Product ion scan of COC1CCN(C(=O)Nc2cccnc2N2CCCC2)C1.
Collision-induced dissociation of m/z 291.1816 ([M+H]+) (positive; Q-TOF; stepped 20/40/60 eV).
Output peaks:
- High (> 30 %): 148.052 [C7H6N3O+] / 190.098 [C10H12N3O+]
- Mid (5–30 %): 120.057 [C6H6N3+] / 136.052 [C6H6N3O+] / 188.083 [C10H10N3O+] / 291.182 [C15H23N4O2+]
- Low (≤ 5 %): 100.040 [C4H6NO2+] / 102.093 [C5H12NO+] / 119.025 [C6H3N2O+]
